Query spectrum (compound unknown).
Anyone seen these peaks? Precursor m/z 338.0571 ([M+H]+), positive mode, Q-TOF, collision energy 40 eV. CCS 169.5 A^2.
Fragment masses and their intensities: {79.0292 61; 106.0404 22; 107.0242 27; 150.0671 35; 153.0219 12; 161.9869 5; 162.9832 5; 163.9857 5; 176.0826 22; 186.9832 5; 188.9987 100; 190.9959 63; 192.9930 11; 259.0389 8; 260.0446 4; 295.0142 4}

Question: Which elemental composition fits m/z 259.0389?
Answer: C12H8ClN4O+
Question: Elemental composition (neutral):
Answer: C14H13Cl2N5O
Question: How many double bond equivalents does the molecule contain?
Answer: 10
Question: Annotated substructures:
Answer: amide; pyridine; piperazine; aryl chloride
Question: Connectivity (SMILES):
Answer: c1cncc(C(=O)N2CCN(c3ncc(Cl)cc3Cl)CC2)n1
